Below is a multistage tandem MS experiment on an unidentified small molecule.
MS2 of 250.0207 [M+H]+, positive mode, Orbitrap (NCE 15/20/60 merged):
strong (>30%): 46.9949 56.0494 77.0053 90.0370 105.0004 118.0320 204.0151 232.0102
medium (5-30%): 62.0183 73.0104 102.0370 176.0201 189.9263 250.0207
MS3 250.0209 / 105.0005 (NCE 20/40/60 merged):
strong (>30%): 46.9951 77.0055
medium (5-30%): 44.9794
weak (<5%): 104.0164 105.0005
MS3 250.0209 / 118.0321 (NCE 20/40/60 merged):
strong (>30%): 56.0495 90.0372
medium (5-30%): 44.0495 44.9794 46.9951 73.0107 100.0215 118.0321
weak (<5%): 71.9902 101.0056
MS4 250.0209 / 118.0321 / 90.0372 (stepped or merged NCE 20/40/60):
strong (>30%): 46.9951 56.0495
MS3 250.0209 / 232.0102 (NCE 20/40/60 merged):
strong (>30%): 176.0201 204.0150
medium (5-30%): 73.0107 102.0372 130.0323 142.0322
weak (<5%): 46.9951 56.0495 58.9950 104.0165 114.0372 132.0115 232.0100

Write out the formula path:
C8H12NO4S2+, minus C5H7NO2S gives C3H5O2S+
C8H12NO4S2+, minus C4H4O3S gives C4H8NOS+, minus CO gives C3H8NS+
C8H12NO4S2+, minus H2O gives C8H10NO3S2+
MolecularFormula: C8H11NO4S2
Report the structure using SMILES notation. O=C(O)CSCC(=O)NC1CCSC1=O
Name: Erdosteine
